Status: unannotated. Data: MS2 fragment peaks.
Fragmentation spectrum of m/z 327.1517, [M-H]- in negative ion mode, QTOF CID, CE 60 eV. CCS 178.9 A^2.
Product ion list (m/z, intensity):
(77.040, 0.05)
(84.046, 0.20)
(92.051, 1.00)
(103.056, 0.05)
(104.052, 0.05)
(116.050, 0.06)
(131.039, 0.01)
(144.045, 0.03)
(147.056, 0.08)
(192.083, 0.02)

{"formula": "C19H21FN2O2", "smiles": "CC(C)(F)C(=O)NC(Cc1ccccc1)C(=O)Nc1ccccc1"}
